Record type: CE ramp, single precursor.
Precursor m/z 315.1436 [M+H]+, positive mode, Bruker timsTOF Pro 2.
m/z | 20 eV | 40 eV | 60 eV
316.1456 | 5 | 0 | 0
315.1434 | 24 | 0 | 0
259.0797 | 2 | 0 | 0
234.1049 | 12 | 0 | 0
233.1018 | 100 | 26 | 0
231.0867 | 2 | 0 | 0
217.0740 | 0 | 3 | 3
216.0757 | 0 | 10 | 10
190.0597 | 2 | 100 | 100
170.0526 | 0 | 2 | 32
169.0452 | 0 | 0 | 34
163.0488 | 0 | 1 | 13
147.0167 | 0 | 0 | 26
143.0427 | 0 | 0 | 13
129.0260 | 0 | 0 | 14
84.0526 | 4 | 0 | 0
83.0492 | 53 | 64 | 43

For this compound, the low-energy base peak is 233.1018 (C9H12F3N4+) and the high-energy base peak is 190.0597 (C7H7F3N3+).
Question: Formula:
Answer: C14H17F3N4O
Question: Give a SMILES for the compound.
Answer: CC1CC1C(=O)N1CCN(c2nccc(C(F)(F)F)n2)CC1
Question: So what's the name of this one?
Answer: 2-[4-(2-methylcyclopropanecarbonyl)piperazin-1-yl]-4-(trifluoromethyl)pyrimidine
